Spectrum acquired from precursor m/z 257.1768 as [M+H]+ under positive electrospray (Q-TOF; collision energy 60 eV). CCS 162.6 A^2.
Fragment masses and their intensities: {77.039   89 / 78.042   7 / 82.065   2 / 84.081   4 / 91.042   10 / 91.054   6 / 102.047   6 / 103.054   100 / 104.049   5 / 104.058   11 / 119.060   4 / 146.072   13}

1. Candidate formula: C15H20N4
2. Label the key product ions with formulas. 146.072 C8H8N3+, 84.081 C5H10N+, 77.039 C6H5+
3. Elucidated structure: CCN(Cc1ncn(-c2ccccc2)n1)CC1CC1
